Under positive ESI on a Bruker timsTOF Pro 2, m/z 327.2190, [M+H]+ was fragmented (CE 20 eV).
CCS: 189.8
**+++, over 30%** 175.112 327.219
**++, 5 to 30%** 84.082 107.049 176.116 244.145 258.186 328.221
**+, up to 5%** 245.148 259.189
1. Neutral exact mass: 326.2107
2. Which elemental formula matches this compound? C19H26N4O
3. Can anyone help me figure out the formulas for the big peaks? 258.186 C17H24NO+; 175.112 C12H15O+; 107.049 C7H7O+; 84.082 C5H10N+
4. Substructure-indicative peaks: 84.082 = tetrahydropyridinium (piperidine type)
5. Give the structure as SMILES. c1cc(CN2CCCC(n3cncn3)C2)cc(OC2CCCC2)c1
